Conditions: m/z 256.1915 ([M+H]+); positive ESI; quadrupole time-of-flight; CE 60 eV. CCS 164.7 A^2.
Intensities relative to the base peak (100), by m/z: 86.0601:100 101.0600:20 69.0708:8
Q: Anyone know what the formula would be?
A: C14H25NO3
Q: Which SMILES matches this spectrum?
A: COC(=O)CCCC(=O)NC1CCC(C)(C)CC1
